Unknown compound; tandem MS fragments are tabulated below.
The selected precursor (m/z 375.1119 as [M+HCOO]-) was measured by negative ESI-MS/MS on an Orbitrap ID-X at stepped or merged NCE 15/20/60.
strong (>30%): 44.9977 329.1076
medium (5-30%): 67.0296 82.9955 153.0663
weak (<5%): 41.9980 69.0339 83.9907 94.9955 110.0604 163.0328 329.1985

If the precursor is [M+HCOO]-, then M = 375.1119 - 44.9982 = 330.1137 Da.
Formula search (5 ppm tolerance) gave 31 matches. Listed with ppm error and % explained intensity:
C12H23FO7S -3.5 ppm, 82%
C16H18N4O2S -4.1 ppm, 100%
C10H17F3N4O5 -4.3 ppm, 91%
C14H12F2N8 -4.9 ppm, 89%
C8H20ClFN8OS -5.0 ppm, 98%
Candidate C16H18N4O2S preferred (-4.1 ppm, RDBE 10); candidates such as C8H20ClFN8OS achieve the same coverage only with more heteroatom kinds.
Diagnostic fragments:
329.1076 C16H17N4O2S-, loss of formic acid from the adduct (CH2O2)
163.0328 C8H7N2S-, loss of C9H12N2O4
153.0663 C7H9N2O2-, loss of C10H10N2O2S
82.9955 C4H3S-, loss of C13H16N4O4
67.0296 C3H3N2-, loss of C14H16N2O4S
41.9980 CNO-, loss of C16H19N3O3S; cyanate
Bond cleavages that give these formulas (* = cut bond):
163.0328 *C(c1cccs1)n1cccn1
153.0663 *NC(=O)Cc1c(C)noc1C
82.9955 *c1cccs1
67.0296 *n1cccn1
Taken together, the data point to Cc1noc(C)c1CC(=O)NCC(c1cccs1)n1cccn1 (C16H18N4O2S).
